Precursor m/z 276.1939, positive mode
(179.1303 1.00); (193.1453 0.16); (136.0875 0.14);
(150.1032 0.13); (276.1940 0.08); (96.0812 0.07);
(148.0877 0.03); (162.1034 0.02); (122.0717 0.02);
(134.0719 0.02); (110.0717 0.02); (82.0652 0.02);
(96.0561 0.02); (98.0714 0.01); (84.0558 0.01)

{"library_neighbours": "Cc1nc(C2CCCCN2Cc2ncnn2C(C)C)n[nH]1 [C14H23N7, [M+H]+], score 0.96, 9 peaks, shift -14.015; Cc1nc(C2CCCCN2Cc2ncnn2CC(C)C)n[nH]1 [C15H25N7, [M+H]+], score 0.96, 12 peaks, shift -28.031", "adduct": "[M+H]+", "candidate_formulas": "C10H22FN7O (-1.3 ppm), C13H21N7 (+2.8 ppm), C12H25N3O4 (+7.7 ppm); 7 CHNOPSFCl formulas within 10 ppm", "formula": "C13H21N7", "groups": "tertiary amine, piperidine", "smiles": "CCn1ncnc1CN1CCCCC1c1n[nH]c(C)n1", "instrument": "Bruker timsTOF Pro 2", "collision_energy": "stepped 20/40/60 eV"}
